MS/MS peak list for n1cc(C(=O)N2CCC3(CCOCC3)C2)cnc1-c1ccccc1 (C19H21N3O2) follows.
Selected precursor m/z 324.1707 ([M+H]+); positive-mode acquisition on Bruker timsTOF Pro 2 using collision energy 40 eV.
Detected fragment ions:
82.0296 (0.23) "C4H4NO+"
104.0502 (0.04) "C7H6N+"
140.1080 (0.15) "C8H14NO+"
142.0659 (0.12)
155.0613 (0.05) "C10H7N2+"
183.0559 (0.28) "C11H7N2O+"
185.0717 (1.00) "C11H9N2O+"
193.1346 (0.03)
324.1711 (0.14) "C19H22N3O2+"
